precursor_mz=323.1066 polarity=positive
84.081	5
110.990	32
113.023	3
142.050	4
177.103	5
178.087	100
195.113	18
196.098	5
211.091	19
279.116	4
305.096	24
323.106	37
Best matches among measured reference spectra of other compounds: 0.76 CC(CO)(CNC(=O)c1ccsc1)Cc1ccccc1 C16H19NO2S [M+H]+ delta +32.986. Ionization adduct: [M+H]+. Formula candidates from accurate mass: C15H18N2O4S (+1.8 ppm), C8H13ClF2N10 (+3.7 ppm), C10H18F4N2O3S (+5.9 ppm), C14H21Cl2FN2O (-6.7 ppm); 68 CHNOPSFCl formulas within 10 ppm. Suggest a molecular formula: C15H18N2O4S. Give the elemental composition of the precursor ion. C15H19N2O4S+. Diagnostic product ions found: 84.081 = tetrahydropyridinium (piperidine type). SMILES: N(C(=O)c1ccsc1)C1CCN(C(=O)C2(C(=O)O)CC2)CC1. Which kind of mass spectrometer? Bruker timsTOF Pro 2. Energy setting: 20 eV. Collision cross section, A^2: 169.9.
